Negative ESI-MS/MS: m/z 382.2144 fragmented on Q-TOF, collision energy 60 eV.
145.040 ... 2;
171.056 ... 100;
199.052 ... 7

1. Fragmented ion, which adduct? [M-H]-
2. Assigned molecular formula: C22H29N3O3
3. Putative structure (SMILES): O=C(CCc1nc2ccccc2c(=O)[nH]1)N1CCC(OC2CCCCC2)CC1
